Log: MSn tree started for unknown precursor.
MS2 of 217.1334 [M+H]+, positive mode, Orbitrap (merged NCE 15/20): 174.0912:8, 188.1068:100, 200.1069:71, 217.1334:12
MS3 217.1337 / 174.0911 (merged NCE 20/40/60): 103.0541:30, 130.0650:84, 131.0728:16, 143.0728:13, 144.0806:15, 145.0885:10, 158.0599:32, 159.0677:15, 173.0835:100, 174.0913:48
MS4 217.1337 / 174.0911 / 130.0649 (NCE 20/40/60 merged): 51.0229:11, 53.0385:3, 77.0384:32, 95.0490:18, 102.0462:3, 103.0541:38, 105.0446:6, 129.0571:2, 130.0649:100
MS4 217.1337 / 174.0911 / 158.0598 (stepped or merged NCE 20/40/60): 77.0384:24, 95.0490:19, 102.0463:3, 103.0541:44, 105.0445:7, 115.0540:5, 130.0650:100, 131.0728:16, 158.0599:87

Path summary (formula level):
C13H17N2O+, minus C2H5N gives C11H12NO+, minus C2H4O gives C9H8N+
C13H17N2O+, minus C2H5N gives C11H12NO+, minus CH4 gives C10H8NO+
1. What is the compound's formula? C13H16N2O
2. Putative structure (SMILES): COc1ccc2c3c([nH]c2c1)C(C)NCC3
3. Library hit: Tetrahydroharmine
4. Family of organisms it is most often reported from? Malpighiaceae
